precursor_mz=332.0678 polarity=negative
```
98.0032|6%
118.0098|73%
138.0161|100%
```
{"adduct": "[M-H]-", "candidate_formulas": "C16H13F2N3OS (+1.0 ppm), C11H11N9O2S (-1.7 ppm), C13H20ClN3OS2 (+4.3 ppm), C9H18Cl2FN5O3 (-6.0 ppm); 83 CHNOPSFCl formulas within 10 ppm", "formula": "C16H13F2N3OS", "smiles": "N#Cc1cc(F)c(C(=O)NC2(c3nccs3)CCCC2)c(F)c1", "instrument": "Bruker timsTOF Pro 2", "collision_energy": "40 eV", "ccs": "172.8"}
